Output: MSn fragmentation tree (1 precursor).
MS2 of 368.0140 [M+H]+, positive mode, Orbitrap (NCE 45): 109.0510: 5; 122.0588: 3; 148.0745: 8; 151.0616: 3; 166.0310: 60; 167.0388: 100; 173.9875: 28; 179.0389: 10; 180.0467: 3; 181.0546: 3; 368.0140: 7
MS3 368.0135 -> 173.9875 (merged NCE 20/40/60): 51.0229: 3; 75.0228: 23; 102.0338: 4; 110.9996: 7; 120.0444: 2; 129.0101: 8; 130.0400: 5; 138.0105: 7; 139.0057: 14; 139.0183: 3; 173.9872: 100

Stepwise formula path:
C14H12Cl2N5OS+ -(C7H6N4OS)-> C7H6Cl2N+
Question: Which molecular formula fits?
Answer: C14H11Cl2N5OS
Question: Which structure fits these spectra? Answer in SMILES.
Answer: c1nnc2nc(C)cc(SCC(=O)Nc3c(Cl)cccc3Cl)n12
Question: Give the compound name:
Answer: N-(2,6-dichlorophenyl)-2-[(7-methyl[1,2,4]triazolo[4,3-a]pyrimidin-5-yl)sulfanyl]acetamide
